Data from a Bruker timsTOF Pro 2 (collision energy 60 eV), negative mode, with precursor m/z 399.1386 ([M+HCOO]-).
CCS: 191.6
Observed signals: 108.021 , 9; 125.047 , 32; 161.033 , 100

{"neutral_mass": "354.1416", "candidate_formulas": "C14H21F3N2O5 (+0.4 ppm), C15H17F3N6O (-3.4 ppm), C13H25ClFN4O2P (+4.6 ppm), C16H22N2O7 (-6.5 ppm); 76 CHNOPSFCl formulas within 10 ppm", "formula": "C15H17F3N6O", "fragments": "161.033 C6H4F3N2-; 125.047 C4H5N4O-", "smiles": "NC(=O)c1ncn(C2CCN(c3ccnc(C(F)(F)F)c3)CC2)c1N"}
